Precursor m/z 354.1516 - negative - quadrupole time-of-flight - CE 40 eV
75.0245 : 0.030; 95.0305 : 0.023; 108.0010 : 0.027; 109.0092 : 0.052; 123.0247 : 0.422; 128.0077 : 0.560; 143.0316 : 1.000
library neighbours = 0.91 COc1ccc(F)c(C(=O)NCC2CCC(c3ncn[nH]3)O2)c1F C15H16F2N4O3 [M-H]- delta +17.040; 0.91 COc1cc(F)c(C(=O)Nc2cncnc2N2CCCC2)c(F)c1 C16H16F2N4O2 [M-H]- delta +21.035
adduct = [M-H]-
formula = C18H23F2NO4
fragments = 143.0316 C7H5F2O-; 128.0077 C6H2F2O-; 123.0247 C7H4FO-; 109.0092 C6H2FO-
smiles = CCOC1CC(NC(=O)c2c(F)ccc(OC)c2F)C12CCOCC2
